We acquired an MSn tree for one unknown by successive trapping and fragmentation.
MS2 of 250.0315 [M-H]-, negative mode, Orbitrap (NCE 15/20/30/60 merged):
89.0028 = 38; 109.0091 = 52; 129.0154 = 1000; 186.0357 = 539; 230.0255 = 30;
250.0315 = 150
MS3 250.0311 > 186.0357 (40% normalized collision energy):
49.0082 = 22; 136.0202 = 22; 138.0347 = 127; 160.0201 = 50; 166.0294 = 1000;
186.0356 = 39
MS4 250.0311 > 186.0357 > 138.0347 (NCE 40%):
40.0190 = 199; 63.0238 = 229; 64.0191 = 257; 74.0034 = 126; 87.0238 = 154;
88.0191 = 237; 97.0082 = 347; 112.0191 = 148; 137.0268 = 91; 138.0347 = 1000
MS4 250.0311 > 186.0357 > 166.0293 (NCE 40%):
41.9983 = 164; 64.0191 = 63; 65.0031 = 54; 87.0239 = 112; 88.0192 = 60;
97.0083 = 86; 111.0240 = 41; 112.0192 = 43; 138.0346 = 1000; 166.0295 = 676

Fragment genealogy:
C12H6F2NO3- -(CHFO2)-> C11H5FNO- -(CHFO)-> C10H4N-
C12H6F2NO3- -(CHFO2)-> C11H5FNO- -(FH)-> C11H4NO-
Question: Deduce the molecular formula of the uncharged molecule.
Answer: C12H7F2NO3
Question: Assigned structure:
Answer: O=C(O)c1ccnc(Oc2ccc(F)cc2F)c1
